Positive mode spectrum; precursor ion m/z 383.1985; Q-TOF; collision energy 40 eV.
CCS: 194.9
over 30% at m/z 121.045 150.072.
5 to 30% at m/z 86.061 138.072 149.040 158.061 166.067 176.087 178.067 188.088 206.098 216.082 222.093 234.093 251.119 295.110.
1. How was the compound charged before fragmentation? [M+H]+
2. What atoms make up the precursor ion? C19H28FN2O5+
3. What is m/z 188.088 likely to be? C12H11FN+
4. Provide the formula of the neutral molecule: C19H27FN2O5
5. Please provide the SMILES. COC(C)(C(=O)NCC1(O)CN(C(=O)OC(C)(C)C)C1)c1ccccc1F
6. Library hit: tert-butyl 3-{[2-(2-fluorophenyl)-2-methoxypropanamido]methyl}-3-hydroxyazetidine-1-carboxylate
